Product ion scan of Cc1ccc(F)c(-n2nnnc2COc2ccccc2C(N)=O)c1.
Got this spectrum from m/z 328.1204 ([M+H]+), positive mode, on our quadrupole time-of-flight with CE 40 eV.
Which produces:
strong (>30%): 163.067 121.029 [C7H5O2+]
medium (5-30%): 136.057 120.045 109.046 [C7H6F+] 93.034 116.050
weak (<5%): 235.088 143.061 150.056 [C8H8NO2+] 135.049
Collision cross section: 255.1
